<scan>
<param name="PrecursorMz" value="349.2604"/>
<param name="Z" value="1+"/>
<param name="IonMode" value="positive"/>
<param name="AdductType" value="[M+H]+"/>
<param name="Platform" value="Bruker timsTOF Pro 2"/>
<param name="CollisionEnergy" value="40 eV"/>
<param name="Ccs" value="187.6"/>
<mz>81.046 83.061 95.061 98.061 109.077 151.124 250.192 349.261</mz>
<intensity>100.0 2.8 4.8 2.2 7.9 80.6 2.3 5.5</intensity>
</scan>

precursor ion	C19H33N4O2+
formula	C19H32N4O2
rdbe	6
groups	amide, alcohol, tertiary amine, piperidine, pyrrolidine, pyrazole
smiles	CCC(CC)n1ccc(CN2CCCC(O)(C(=O)N3CCCC3)C2)n1
